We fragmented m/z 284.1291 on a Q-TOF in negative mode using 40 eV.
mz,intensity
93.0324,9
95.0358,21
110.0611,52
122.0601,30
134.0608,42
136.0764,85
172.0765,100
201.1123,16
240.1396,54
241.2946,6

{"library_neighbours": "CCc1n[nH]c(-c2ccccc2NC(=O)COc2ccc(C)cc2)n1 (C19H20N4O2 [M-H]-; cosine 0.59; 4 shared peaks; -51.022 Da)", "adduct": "[M-H]-", "formula": "C17H19NO3", "fragments": "240.1396 C16H18NO-, 172.0765 C11H10NO-, 136.0764 C8H10NO-, 134.0608 C8H8NO-, 110.0611 C6H8NO-", "neutral_losses": "CO2 (carbon dioxide) to 240.1396", "smiles": "CC(c1ccc(C(=O)O)o1)N1CCC(c2ccccc2)C1", "name": "5-[1-(3-phenylpyrrolidin-1-yl)ethyl]furan-2-carboxylic acid"}
